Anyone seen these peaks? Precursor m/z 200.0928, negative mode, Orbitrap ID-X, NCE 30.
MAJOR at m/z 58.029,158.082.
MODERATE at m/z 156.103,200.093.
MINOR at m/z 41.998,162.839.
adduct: [M-H]-
formula: C9H15NO4
smiles: O=C(C)NC(C(=O)O)C1CCOCC1
